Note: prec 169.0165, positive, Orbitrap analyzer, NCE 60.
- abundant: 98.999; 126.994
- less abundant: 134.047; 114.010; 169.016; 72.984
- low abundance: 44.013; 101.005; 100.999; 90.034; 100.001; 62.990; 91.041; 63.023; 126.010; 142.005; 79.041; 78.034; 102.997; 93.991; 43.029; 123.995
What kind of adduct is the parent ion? [M+H]+
Neutral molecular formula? C7H5ClN2O
Chemical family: Organoheterocyclic compounds > Benzoxazoles
Which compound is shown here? Zoxazolamine
Translate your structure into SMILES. Nc1nc2cc(Cl)ccc2o1
